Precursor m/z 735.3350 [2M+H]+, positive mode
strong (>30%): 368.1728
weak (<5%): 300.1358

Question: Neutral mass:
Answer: 367.1644
Question: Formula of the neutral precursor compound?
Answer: C19H21N5O3
Question: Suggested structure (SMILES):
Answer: Cc1nc(COc2cccc(C(=O)N3CCCCC3c3cn[nH]c3)c2)no1
Question: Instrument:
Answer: Bruker timsTOF Pro 2
Question: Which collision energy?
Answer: 20 eV
Question: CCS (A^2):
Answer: 261.9
